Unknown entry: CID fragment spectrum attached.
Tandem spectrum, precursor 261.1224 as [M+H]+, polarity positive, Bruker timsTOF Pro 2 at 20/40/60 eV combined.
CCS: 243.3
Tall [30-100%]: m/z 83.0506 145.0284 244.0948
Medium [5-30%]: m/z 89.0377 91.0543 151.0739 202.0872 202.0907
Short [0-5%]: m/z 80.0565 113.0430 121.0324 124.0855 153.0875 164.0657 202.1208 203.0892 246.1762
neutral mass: 260.1161
precursor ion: C14H17N2O3+
formula: C14H16N2O3
rdbe: 8
groups: amide, benzene ring, furan
smiles: CC(C)(CC(N)=O)NC(=O)c1coc2ccccc12
